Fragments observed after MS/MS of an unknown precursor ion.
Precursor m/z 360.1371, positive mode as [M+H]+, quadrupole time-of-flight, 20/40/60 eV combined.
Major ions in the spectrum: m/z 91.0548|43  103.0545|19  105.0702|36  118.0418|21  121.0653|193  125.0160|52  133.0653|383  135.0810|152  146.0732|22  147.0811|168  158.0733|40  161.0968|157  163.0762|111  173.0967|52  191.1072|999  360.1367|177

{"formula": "C20H22ClNO3", "smiles": "c1ccc(CNC(=O)C2(c3ccc(OC)cc3)CCOCC2)c(Cl)c1"}
